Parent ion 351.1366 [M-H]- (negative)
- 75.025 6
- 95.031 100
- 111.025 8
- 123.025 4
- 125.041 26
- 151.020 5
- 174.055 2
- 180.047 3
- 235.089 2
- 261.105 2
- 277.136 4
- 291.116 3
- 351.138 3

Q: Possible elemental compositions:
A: C17H21FN2O5 (+1.2 ppm), C15H18F2N6O2 (-5.8 ppm), C14H25FN2O5S (-8.4 ppm); 75 CHNOPSFCl formulas within 10 ppm
Q: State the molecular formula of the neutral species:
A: C17H21FN2O5
Q: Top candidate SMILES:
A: COc1cccc(F)c1C(=O)N1CCN(C2(C(=O)O)CCOC2)CC1
Q: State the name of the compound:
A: 3-[4-(2-fluoro-6-methoxybenzoyl)piperazin-1-yl]oxolane-3-carboxylic acid
Q: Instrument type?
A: Bruker timsTOF Pro 2
Q: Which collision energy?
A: 40 eV
Q: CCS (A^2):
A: 179.9
